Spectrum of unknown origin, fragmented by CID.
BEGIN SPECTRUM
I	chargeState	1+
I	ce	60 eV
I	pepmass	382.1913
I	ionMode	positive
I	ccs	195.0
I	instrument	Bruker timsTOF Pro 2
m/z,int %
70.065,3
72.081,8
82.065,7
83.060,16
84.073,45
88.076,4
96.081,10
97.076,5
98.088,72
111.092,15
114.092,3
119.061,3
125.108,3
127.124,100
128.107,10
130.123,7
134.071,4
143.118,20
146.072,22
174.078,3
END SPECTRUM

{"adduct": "[M+H]+", "formula": "C17H27N5O3S", "smiles": "CCC1CN(S(=O)(=O)c2cnc3c(c2)c(C)nn3C)CCN1CCOC"}
